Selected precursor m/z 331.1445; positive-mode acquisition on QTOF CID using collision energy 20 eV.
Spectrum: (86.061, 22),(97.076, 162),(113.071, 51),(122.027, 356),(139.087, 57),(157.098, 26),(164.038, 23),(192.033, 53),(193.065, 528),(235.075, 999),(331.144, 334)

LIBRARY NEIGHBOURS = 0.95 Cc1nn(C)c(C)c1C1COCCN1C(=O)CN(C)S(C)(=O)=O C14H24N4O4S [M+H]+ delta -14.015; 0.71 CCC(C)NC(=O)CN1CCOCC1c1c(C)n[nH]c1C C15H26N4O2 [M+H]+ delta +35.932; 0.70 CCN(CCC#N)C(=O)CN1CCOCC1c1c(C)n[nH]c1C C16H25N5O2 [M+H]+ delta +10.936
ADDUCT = [M+H]+
FORMULA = C13H22N4O4S
PRECURSOR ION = C13H23N4O4S+
FRAGMENTS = 235.075 C8H15N2O4S+, 193.065 C6H13N2O3S+, 139.087 C7H11N2O+, 122.027 C3H8NO2S+, 97.076 C5H9N2+
RDBE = 5
SMILES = Cc1n[nH]c(C)c1C1COCCN1C(=O)CN(C)S(C)(=O)=O
NAME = N-{2-[3-(3,5-dimethyl-1H-pyrazol-4-yl)morpholin-4-yl]-2-oxoethyl}-N-methylmethanesulfonamide
